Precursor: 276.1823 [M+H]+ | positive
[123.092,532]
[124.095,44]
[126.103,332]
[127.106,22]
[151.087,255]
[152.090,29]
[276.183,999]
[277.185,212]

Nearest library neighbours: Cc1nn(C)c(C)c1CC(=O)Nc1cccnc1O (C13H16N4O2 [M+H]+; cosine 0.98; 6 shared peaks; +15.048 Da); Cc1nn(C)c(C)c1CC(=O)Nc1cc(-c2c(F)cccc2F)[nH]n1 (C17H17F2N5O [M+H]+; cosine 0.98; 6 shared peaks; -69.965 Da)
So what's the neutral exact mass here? 275.1746
What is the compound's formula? C14H21N5O
Formula, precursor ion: C14H22N5O+
Proposed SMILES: Cc1nn(C)c(C)c1CC(=O)Nc1cc(C(C)C)n[nH]1
State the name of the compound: N-[3-(propan-2-yl)-1H-pyrazol-5-yl]-2-(1,3,5-trimethyl-1H-pyrazol-4-yl)acetamide
MS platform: Bruker timsTOF Pro 2
Collision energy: 20 eV
Collision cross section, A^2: 173.4
